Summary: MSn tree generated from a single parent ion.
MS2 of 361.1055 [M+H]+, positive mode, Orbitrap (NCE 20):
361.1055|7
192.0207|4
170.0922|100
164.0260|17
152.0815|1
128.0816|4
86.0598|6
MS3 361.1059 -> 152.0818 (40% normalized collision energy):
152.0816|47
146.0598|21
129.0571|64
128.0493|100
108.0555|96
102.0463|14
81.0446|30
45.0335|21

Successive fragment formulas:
C17H18ClN4O3+ -(C10H8ClNO2)-> C7H10N3O+
{"formula": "C17H17ClN4O3", "smiles": "Cc1nc(C2CN(C(=O)Cc3c[nH]c4ccc(Cl)cc34)CCO2)no1"}
